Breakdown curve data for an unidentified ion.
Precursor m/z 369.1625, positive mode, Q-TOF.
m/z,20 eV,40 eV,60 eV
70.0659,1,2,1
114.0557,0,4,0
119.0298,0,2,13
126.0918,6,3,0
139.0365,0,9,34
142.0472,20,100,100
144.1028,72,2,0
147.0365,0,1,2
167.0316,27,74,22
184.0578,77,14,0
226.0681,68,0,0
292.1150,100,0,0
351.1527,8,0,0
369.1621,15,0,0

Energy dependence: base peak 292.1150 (C16H16F2NO2+) at low CE -> 142.0472 (C7H6F2N+) at high CE.
ADDUCT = [M+H]+
FRAGMENTS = 292.1150 C16H16F2NO2+; 226.0681 C11H10F2NO2+; 184.0578 C9H8F2NO+; 167.0316 C9H5F2O+; 144.1028 C7H14NO2+; 142.0472 C7H6F2N+; 139.0365 C8H5F2+
FORMULA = C18H22F2N2O4
SMILES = CC(=O)NC(CC(=O)N(CC(C)C(=O)O)C1CC1)c1c(F)cccc1F
